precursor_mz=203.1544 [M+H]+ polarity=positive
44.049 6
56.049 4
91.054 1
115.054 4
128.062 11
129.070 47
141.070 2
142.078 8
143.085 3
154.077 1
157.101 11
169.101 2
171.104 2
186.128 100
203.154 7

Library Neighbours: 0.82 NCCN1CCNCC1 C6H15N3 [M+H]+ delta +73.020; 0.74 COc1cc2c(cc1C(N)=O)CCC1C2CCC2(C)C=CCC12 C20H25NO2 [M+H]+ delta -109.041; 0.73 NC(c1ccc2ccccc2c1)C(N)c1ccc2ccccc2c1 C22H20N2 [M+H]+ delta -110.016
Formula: C13H18N2
Precursor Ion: C13H19N2+
Fragments: 186.128 C13H16N+, 157.101 C12H13+, 142.078 C11H10+, 129.070 C10H9+, 128.062 C10H8+
Neutral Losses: H3N (ammonia) to 186.128
Smiles: NC1c2ccccc2CC12CCNCC2
Instrument: Orbitrap ID-X
Collision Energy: merged NCE 15/20/60
